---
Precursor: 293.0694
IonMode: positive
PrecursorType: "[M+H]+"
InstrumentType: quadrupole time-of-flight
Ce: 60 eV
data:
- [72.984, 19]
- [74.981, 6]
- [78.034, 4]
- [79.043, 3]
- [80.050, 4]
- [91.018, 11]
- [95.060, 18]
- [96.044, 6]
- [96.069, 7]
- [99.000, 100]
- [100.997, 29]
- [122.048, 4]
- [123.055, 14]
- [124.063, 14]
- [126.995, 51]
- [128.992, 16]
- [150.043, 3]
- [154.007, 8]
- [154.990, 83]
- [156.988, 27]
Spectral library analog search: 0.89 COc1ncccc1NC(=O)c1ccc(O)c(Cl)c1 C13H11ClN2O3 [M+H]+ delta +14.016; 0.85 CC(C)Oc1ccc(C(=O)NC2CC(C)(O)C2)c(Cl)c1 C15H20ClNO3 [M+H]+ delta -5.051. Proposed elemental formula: C14H13ClN2O3. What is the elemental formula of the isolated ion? C14H14ClN2O3+. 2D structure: c1(OC)ccc(NC(=O)c2ccc(O)c(Cl)c2)c(C)n1.
